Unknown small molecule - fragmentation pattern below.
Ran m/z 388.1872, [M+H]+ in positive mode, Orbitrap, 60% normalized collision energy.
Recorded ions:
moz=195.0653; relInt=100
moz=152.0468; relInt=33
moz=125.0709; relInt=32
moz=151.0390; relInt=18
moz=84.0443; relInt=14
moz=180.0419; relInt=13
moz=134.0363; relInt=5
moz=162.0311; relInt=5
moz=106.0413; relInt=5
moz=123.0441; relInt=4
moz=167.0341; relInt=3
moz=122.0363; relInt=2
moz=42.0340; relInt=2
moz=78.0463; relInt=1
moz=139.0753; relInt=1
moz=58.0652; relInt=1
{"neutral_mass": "387.1794", "precursor_ion": "C20H26N3O5+", "fragments": "195.0653 C10H11O4+; 152.0468 C8H8O3+; 125.0709 C6H9N2O+", "formula": "C20H25N3O5", "rdbe": "10", "groups": "amide; methoxy; benzene ring; pyrrolidine; pyrimidine", "smiles": "COc1ccc(C(=O)N2CCC(Oc3cc(C)nc(C)n3)C2)c(OC)c1OC"}
